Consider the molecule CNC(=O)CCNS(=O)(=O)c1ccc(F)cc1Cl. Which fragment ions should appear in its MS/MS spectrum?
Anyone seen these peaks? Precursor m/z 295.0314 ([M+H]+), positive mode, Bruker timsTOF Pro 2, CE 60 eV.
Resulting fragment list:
[74.015, 7];
[93.014, 5];
[94.022, 4];
[108.984, 32];
[116.991, 18];
[128.991, 100];
[144.986, 17];
[156.997, 13]
Ion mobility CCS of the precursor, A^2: 157.9
